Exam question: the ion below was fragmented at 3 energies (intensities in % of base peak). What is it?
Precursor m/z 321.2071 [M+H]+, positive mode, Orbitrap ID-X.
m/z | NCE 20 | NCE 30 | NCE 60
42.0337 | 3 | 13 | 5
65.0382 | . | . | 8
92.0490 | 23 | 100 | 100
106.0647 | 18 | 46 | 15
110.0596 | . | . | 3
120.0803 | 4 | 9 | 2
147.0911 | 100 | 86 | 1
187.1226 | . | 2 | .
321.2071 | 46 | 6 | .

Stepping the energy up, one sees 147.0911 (C9H11N2+) lose its lead to 92.0490 (C6H6N+).
1. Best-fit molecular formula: C20H24N4
2. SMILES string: CC(C)(C)c1nc2ccccc2n1C1CN(Cc2cccnc2)C1
